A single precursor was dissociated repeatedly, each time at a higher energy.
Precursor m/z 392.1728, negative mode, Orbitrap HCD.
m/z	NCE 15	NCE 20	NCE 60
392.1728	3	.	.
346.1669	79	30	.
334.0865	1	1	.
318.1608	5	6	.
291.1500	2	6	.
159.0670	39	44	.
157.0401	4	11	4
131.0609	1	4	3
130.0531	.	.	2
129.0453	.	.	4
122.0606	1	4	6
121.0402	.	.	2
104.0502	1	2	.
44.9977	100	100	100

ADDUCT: [M+HCOO]-
FORMULA: C20H21N5O
SMILES: c1ccccc1C1(C)CC(NC(=O)Cc2ccc(-n3cnnn3)cc2)C1
